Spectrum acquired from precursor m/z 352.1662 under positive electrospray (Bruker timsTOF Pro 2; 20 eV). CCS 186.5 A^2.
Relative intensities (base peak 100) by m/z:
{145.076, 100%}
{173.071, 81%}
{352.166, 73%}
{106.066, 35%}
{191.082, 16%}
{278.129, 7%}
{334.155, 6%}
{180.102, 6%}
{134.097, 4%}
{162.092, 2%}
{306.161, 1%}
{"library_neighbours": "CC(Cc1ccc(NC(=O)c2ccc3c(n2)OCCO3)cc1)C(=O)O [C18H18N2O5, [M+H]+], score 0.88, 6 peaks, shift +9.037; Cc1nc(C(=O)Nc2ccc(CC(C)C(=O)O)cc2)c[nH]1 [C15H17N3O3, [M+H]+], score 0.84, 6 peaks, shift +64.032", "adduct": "[M+H]+", "formula": "C20H21N3O3", "precursor_ion": "C20H22N3O3+", "fragments": "173.071 C10H9N2O+; 145.076 C9H9N2+; 106.066 C7H8N+", "smiles": "CC(Cc1ccc(NC(=O)Cc2nn(C)c3ccccc23)cc1)C(=O)O"}
